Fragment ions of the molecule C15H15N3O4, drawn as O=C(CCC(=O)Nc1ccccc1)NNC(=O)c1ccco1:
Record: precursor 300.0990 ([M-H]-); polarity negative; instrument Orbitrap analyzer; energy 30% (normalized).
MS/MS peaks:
57.0089|6% <CHN2O->
92.0502|8% <C6H6N->
98.0244|34% <C4H4NO2->
125.0355|100% <C5H5N2O2->
146.0611|12% <C9H8NO->
174.0562|69% <C10H8NO2->
207.0418|60% <C9H7N2O4->
300.1014|4%
